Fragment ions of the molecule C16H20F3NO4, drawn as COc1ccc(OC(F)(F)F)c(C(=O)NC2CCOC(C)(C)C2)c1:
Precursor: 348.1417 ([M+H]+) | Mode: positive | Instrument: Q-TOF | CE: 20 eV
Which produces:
above 30% of base peak:
95.086 [C7H11+] 219.027 [C9H6F3O3+] 236.054 [C9H9F3NO3+] 292.080 [C12H13F3NO4+]
5-30%:
113.097 [C7H13O+] 216.048 348.142 [C16H21F3NO4+]
below 5%:
69.071 [C5H9+] 196.040 [C9H7FNO3+] 262.070 [C11H11F3NO3+]
